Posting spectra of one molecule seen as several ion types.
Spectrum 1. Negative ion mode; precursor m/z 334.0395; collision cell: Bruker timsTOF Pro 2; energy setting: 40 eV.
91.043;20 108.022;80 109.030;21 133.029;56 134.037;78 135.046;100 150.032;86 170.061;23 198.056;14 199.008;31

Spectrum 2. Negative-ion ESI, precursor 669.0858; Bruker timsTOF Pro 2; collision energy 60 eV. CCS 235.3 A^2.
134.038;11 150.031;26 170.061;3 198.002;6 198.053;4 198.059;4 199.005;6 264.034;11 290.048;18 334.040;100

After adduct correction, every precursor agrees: 335.0468 from 334.0395 as [M-H]-; 335.0465 from 669.0858 as [2M-H]-.
- Elemental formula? C15H13NO6S
- What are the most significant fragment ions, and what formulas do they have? from the [M-H]- precursor, 199.008 C8H7O4S-; 135.046 C8H7O2-; 134.037 C8H6O2-; 133.029 C8H5O2-; 108.022 C6H4O2-
- State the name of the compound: 3-(2,3-dihydro-1,4-benzodioxine-5-sulfonamido)benzoic acid
- What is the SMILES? O=C(O)c1cccc(NS(=O)(=O)c2cccc3c2OCCO3)c1
